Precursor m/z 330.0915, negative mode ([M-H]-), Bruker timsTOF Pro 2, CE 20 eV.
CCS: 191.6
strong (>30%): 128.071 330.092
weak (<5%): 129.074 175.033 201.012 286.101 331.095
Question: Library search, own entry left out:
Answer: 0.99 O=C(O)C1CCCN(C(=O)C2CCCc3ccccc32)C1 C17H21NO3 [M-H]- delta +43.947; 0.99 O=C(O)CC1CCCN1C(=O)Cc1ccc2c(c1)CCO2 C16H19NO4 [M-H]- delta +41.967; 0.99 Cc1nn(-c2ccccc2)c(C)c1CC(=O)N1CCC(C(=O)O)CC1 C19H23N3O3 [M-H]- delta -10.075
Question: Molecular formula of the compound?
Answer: C16H17N3O3S
Question: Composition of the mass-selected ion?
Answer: C16H16N3O3S-
Question: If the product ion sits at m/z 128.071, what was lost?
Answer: C10H6N2OS
Question: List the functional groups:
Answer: carboxylic acid; amide; pyridine; pyrrolidine; thiazole
Question: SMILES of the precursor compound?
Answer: CC1(C(=O)O)CCN(C(=O)Cc2csc(-c3cccnc3)n2)C1
